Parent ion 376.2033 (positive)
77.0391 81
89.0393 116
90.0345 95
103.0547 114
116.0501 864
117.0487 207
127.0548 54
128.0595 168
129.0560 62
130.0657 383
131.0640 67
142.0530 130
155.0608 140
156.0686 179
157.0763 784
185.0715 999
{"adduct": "[M+H]+", "neutral_mass": "375.1947", "formula": "C23H25N3O2", "fragments": "185.0715 C11H9N2O+; 157.0763 C10H9N2+; 156.0686 C10H8N2+; 130.0657 C9H8N+; 116.0501 C8H6N+", "diagnostic_ions": "77.0391 = phenyl", "smiles": "n1(-c2ccc(C(=O)N3CCC(COc4ccccc4)CC3)cc2)ccc(C)n1", "name": "1-[4-(3-methyl-1H-pyrazol-1-yl)benzoyl]-4-(phenoxymethyl)piperidine", "instrument": "Bruker timsTOF Pro 2", "collision_energy": "60 eV"}
